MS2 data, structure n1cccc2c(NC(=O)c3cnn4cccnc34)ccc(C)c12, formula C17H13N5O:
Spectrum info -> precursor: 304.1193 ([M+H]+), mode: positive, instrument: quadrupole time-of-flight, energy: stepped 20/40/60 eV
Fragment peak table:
strong (>30%): 146.0353 [C7H4N3O+] 304.1201 [C17H14N5O+]
medium (5-30%): 91.0293 118.0404 [C6H4N3+] 159.0920 [C10H11N2+] 160.0763 185.0715 [C11H9N2O+]
weak (<5%): 157.0765 [C10H9N2+]
